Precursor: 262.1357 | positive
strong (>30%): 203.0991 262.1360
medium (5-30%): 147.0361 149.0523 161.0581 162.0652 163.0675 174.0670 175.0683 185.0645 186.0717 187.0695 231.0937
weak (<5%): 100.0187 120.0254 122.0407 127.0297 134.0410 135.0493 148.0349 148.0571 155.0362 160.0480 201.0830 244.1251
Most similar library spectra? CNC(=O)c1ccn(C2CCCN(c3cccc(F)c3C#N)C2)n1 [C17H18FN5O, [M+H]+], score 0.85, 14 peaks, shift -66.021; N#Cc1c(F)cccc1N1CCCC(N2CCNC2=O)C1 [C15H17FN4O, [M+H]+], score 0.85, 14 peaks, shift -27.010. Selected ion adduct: [M+H]+. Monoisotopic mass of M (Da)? 261.1277. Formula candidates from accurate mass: C14H16FN3O (+2.6 ppm), C8H18F3N3O3 (-6.1 ppm), C7H13F2N9 (+8.5 ppm); 12 CHNOPSFCl formulas within 10 ppm. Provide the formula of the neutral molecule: C14H16FN3O. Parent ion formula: C14H17FN3O+. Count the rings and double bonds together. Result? 8. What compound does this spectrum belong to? 1-(2-cyano-3-fluorophenyl)-N-methylpiperidine-3-carboxamide. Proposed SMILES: CNC(=O)C1CCCN(c2cccc(F)c2C#N)C1. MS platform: Bruker timsTOF Pro 2. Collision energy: 20/40/60 eV combined. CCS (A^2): 155.9.
